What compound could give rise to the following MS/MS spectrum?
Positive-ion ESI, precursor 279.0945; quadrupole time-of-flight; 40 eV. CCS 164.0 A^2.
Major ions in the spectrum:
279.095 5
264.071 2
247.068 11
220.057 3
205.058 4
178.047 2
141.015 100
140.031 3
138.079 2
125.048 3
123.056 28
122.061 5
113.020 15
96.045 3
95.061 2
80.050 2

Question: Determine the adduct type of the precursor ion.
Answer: [M+H]+
Question: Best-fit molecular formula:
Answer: C14H12F2N2O2
Question: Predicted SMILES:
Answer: N(C(=O)c1cc(F)cc(F)c1)c1ccc(OC)nc1C
Question: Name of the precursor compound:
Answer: 3,5-difluoro-N-(6-methoxy-2-methylpyridin-3-yl)benzamide
